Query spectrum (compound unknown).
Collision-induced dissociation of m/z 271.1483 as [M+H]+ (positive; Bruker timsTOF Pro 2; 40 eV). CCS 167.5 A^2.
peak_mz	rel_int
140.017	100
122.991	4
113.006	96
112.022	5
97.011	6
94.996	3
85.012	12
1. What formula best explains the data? C13H22N2O2S
2. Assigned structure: CC(C)C(NCc1cc(C(N)=O)cs1)C(C)(C)O
3. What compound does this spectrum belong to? 5-({[(3S)-2-hydroxy-2,4-dimethylpentan-3-yl]amino}methyl)thiophene-3-carboxamide
